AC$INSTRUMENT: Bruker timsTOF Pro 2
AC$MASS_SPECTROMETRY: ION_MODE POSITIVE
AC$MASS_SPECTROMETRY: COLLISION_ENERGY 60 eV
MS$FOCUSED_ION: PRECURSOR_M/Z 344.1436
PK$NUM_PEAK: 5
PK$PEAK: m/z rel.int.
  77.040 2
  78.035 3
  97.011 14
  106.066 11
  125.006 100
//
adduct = [M+H]+
formula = C18H21N3O2S
smiles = CCc1cccnc1C(=O)N1CCN(C(=O)c2ccc(C)s2)CC1
